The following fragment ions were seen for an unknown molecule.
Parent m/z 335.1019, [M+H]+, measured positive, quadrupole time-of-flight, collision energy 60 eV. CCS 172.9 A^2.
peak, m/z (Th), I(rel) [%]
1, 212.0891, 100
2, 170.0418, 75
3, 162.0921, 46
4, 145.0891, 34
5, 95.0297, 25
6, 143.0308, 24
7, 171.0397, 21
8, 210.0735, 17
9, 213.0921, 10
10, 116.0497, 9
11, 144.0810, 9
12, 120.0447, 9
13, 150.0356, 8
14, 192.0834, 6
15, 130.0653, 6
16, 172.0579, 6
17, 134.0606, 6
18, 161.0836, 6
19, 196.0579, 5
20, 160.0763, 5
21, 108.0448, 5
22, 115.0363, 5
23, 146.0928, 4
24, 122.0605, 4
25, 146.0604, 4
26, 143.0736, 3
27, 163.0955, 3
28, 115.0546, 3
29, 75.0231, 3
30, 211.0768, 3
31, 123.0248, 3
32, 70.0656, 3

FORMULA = C14H14F4N2O3
SMILES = O=C(NC1CCCN(c2ccc(OC(F)F)cc2)C1=O)C(F)F
